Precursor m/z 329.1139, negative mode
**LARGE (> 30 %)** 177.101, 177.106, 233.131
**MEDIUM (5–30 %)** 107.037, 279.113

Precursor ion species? [M-H]-
Mass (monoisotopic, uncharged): 330.1214
Candidate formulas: C15H20F2N2O2S (-0.5 ppm), C9H20ClFN6O4 (-2.1 ppm), C15H23FN2OS2 (-7.3 ppm), C11H16F2N8S (+7.6 ppm); 64 CHNOPSFCl formulas within 10 ppm
Molecular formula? C15H20F2N2O2S
Groups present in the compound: amide; aniline nitrogen; thioether; benzene ring; pyrrolidine
Any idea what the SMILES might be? CSC(C)C(=O)NC1CCN(c2ccccc2OC(F)F)C1
Instrument: Bruker timsTOF Pro 2
Collision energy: 40 eV
CCS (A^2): 175.8
